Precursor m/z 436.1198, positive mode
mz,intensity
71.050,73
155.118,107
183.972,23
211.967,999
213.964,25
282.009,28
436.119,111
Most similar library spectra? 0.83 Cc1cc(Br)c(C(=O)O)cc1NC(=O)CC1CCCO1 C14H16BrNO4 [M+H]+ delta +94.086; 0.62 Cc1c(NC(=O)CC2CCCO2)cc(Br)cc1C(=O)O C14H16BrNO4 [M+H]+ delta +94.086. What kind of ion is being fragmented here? [M+H]+. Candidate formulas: C15H20F2N5O6P (+1.4 ppm), C21H23Cl2N3O3 (+2.0 ppm), C20H22FN3O3S2 (+8.9 ppm); 235 CHNOPSFCl formulas within 10 ppm. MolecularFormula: C21H23Cl2N3O3. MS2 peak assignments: 211.967 C9H4Cl2NO+; 155.118 C8H15N2O+; 71.050 C4H7O+. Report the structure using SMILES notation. CCCc1onc(-c2c(Cl)cccc2Cl)c1C(=O)N1CCC2(CC1)CNC(=O)C2. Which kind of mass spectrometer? Bruker timsTOF Pro 2. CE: 40 eV. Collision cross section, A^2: 198.2.
